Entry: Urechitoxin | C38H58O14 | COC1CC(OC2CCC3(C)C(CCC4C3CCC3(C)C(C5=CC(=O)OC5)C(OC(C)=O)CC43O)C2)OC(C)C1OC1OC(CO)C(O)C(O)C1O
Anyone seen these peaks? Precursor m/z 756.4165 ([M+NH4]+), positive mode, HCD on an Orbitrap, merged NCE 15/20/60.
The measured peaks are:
(67.0540) 0.15; (69.0333) 0.09; (71.0489) 0.10; (85.0282) 0.09; (85.0645) 0.11; (95.0490) 0.14; (113.0596) 0.99; (145.0859) 0.55; (189.0757) 0.08; (355.2274) 0.14; (373.2376) 0.57; (433.2585) 1.00
